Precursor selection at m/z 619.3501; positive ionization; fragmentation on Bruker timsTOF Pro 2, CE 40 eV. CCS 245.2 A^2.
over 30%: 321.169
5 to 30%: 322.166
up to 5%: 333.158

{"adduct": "[2M+Na]+", "formula": "C17H22N4O", "fragments": "321.169 C17H22N4NaO+"}
